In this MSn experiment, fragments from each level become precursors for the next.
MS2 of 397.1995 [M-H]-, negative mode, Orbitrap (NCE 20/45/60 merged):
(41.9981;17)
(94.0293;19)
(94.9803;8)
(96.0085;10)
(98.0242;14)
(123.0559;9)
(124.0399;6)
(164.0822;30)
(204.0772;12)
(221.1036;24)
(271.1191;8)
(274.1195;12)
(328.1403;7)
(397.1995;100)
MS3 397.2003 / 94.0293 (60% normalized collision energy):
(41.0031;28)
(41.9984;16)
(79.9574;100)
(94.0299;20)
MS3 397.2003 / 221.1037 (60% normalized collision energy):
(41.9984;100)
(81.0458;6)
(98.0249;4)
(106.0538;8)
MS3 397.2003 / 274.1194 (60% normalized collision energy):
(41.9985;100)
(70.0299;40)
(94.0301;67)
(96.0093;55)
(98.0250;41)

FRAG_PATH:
C20H25N6O3-, minus C15H21N5O2 gives C5H4NO-
C20H25N6O3-, minus C10H12N2O gives C10H13N4O2-
C20H25N6O3-, minus C6H9N3 gives C14H16N3O3-
formula	C20H26N6O3
smiles	CN1C(=O)CC(C(=O)NCc2cccnc2N2CCOCC2)C1c1nccn1C
